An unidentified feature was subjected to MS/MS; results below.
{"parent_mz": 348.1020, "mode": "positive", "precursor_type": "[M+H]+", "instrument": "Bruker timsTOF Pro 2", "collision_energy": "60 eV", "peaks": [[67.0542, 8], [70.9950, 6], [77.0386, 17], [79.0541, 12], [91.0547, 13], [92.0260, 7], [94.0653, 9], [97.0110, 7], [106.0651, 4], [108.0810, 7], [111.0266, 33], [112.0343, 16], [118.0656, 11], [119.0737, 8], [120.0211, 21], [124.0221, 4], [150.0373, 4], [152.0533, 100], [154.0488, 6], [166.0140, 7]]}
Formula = C16H17N3O4S
Smiles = CN(Cc1nc2c(s1)CCCC2)C(=O)c1ccc(O)c([N+](=O)[O-])c1
